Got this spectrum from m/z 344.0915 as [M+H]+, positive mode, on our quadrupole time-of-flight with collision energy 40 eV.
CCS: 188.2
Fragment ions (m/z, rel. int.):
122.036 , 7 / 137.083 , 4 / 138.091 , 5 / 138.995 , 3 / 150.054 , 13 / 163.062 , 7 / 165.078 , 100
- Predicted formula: C16H14ClN5O2
- Compound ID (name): 5-(3-chlorophenyl)-N-[2-(dimethylamino)pyrimidin-5-yl]-1,2-oxazole-3-carboxamide
- Deduced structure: CN(C)c1ncc(NC(=O)c2cc(-c3cccc(Cl)c3)on2)cn1
